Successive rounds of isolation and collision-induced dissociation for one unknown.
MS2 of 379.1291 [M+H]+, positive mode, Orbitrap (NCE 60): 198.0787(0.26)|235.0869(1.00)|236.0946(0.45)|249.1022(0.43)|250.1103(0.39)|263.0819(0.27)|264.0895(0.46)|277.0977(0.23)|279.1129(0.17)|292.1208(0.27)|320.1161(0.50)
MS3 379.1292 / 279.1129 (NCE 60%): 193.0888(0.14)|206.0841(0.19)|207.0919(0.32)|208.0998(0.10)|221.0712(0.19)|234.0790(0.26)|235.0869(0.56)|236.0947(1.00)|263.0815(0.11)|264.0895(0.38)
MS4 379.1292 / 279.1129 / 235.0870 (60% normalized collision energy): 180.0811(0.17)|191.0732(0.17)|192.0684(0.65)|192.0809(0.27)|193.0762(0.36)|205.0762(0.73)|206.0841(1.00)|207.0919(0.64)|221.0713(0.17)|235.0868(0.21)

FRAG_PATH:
C21H19N2O5+, minus C4H4O3 gives C17H15N2O2+, minus C2H4O gives C15H11N2O+
1. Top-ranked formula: C21H18N2O5
2. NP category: Alkaloids > Tryptophan alkaloids > Pyrroloquinoline alkaloids
3. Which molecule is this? 9-Methoxycamptothecin
4. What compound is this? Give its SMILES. CCC1(O)C(=O)OCc2c1cc1n(c2=O)Cc2cc3c(OC)cccc3nc2-1
